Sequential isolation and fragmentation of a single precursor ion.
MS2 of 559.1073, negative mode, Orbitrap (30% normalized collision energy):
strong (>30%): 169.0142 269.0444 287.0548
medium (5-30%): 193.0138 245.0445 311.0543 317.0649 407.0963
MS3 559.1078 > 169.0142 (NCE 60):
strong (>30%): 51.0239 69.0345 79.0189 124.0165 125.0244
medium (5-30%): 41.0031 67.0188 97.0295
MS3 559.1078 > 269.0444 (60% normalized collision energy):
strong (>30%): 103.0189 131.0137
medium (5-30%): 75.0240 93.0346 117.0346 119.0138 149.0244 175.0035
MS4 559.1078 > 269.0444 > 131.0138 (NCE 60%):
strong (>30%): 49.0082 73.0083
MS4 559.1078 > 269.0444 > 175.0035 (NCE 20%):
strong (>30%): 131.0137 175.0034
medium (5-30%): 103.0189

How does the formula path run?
C26H23O14- -(C19H18O9)-> C7H5O5-
C26H23O14- -(C11H14O9)-> C15H9O5- -(C7H6O3)-> C8H3O2-
C26H23O14- -(C11H14O9)-> C15H9O5- -(C6H6O)-> C9H3O4-
How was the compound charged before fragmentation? [M-H]-
Based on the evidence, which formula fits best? C26H24O14
What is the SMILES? C1(O)C(CO)OC(c2c(O)cc(O)c(C(=O)c3ccc(O)cc3)c2O)C(OC(=O)c2cc(O)c(O)c(O)c2)C1O
